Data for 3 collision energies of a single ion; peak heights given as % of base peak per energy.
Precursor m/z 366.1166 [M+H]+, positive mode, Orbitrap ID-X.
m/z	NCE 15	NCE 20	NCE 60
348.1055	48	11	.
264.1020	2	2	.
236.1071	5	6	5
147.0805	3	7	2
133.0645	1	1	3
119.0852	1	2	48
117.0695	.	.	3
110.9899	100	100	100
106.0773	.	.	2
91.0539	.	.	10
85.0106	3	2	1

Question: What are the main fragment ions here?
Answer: 348.1055 C21H18NO2S+, 119.0852 C9H11+, 110.9899 C5H3OS+
Question: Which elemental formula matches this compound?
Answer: C21H19NO3S
Question: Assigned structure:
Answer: Cc1ccc(C(=O)COc2cccc(NC(=O)c3cccs3)c2)cc1C
Question: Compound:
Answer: N-[3-[2-(3,4-dimethylphenyl)-2-oxoethoxy]phenyl]thiophene-2-carboxamide
